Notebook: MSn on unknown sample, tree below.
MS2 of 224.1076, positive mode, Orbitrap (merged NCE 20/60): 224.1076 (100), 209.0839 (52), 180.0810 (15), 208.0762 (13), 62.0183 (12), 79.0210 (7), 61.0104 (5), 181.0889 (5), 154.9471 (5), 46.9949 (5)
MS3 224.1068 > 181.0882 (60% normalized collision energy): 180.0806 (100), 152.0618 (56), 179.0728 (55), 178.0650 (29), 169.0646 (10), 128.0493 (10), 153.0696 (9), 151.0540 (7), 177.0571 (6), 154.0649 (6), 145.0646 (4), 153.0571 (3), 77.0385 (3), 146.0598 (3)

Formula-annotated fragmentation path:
C15H14NO+ -(C2H3O)-> C13H11N+
1. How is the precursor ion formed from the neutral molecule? [M+H-H2O]+
2. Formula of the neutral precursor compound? C15H15NO2
3. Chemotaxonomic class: Benzene and substituted derivatives / Benzoic acids and derivatives
4. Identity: mefenamic acid
5. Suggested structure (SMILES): Cc1cccc(Nc2ccccc2C(=O)O)c1C
